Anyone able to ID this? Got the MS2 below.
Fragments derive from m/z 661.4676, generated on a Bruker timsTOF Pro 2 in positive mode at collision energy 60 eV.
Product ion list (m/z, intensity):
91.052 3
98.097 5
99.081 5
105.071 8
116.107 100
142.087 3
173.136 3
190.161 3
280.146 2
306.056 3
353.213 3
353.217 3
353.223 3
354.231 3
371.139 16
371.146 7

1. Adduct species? [2M+H]+
2. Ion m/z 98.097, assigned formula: C6H12N+
3. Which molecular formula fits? C20H30N2O2
4. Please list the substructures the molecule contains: urea; benzene ring
5. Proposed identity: 3-[2-(oxolan-3-yl)ethyl]-1-[1-(1-phenylcyclopentyl)ethyl]urea
6. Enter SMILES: CC(NC(=O)NCCC1CCOC1)C1(c2ccccc2)CCCC1
